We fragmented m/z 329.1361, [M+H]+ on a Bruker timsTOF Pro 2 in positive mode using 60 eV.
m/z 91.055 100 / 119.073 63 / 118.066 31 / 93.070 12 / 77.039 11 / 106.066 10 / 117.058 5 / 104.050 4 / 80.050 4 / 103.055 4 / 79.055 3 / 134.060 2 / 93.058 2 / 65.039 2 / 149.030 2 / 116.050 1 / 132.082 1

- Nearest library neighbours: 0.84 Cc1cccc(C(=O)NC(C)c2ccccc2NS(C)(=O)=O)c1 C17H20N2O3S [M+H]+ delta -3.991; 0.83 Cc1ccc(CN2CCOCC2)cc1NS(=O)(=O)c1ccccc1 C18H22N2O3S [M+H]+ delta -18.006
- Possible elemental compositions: C15H24N2O2S2 (+2.8 ppm), C12H20ClF3N4O (+3.2 ppm), C11H24N2O7S (-4.9 ppm); 57 CHNOPSFCl formulas within 10 ppm
- Formula: C15H24N2O2S2
- What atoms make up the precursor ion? C15H25N2O2S2+
- Peak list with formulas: 119.073 C8H9N+; 118.066 C8H8N+; 93.070 C7H9+; 91.055 C7H7+; 77.039 C6H5+
- Any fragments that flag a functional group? 91.055 = benzyl/tropylium; 77.039 = phenyl
- List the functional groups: tertiary amine; aniline nitrogen; sulfonamide; thioether; benzene ring
- Give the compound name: N-{2-methyl-5-[(thiomorpholin-4-yl)methyl]phenyl}propane-1-sulfonamide
- 2D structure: c1cc(C)c(NS(=O)(=O)CCC)cc1CN1CCSCC1
